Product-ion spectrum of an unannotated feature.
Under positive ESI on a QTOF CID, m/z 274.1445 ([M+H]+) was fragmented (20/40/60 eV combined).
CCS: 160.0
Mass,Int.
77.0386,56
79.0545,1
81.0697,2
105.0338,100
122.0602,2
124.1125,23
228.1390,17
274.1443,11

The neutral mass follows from [M+H]+ as 274.1445 - 1.0073 = 273.1372 Da.
Only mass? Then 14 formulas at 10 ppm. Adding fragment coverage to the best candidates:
C9H19N7OS +0.2 ppm, 91%
C13H20FNO4 -1.5 ppm, 41%
C16H19NO3 +2.7 ppm, 99%
C10H20N5O2P +6.5 ppm, 91%
C9H16FN7O2 +8.3 ppm, 91%
In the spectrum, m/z 228.1390 is attributed to C15H18NO+ from C16H19NO3, which C9H19N7OS cannot reproduce.
Looks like C16H19NO3 is the answer: fragments fit, +2.7 ppm, RDBE 8.
So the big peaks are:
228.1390 C15H18NO+, loss of formic acid (or H2O + CO) (CH2O2)
124.1125 C8H14N+, loss of C8H6O3
105.0338 C7H5O+, loss of C9H15NO2; benzoyl
77.0386 C6H5+, loss of C10H15NO3; phenyl
The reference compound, O=C(O)C1CC2CCCCC2N1C(=O)c1ccccc1, has the formula C16H19NO3.
